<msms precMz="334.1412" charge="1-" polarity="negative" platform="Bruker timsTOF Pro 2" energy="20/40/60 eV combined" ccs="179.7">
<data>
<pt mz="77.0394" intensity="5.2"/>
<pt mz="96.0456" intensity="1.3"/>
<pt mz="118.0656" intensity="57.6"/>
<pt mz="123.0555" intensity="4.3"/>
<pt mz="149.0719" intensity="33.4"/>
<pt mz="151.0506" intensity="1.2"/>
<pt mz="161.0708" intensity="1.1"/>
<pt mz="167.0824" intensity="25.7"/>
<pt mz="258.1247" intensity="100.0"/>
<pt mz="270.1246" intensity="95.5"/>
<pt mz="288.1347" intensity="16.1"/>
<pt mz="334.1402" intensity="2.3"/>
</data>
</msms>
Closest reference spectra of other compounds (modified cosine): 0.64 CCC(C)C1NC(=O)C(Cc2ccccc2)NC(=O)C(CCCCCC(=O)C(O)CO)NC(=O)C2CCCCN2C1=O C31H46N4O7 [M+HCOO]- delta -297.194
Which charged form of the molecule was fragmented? [M+HCOO]-
Determine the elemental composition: C15H19N3O3
Top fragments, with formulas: 288.1347 C15H18N3O3-; 270.1246 C15H16N3O2-; 258.1247 C14H16N3O2-; 167.0824 C8H11N2O2-; 149.0719 C8H9N2O-; 123.0555 C6H7N2O-; 118.0656 C8H8N-; 77.0394 C6H5-
Connectivity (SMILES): Cc1noc(C)c1CNC(=O)NC(CO)c1ccccc1
